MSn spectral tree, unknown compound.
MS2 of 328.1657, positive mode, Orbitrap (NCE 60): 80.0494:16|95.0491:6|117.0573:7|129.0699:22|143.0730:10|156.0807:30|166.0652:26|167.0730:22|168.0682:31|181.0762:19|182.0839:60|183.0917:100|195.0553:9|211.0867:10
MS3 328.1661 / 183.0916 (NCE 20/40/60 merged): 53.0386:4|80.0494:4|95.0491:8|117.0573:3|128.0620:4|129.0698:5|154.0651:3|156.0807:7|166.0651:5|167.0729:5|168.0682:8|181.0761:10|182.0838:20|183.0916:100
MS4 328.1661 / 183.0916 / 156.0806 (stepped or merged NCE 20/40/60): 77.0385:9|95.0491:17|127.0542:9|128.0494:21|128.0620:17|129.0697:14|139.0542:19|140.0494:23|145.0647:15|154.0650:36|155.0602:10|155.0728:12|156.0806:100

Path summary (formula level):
C18H22N3O3+, minus C6H11NO3 gives C12H11N2+, minus CHN gives C11H10N+
What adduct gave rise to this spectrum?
[M+H]+
Top-ranked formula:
C18H21N3O3
Structure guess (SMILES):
O=C(NCC1COCCO1)c1cnn(-c2ccccc2)c1C1CC1
